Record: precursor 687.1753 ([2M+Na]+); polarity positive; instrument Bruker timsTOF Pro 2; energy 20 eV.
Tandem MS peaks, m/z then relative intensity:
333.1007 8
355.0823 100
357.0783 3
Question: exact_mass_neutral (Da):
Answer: 332.0928
Question: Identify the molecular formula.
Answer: C17H17ClN2O3
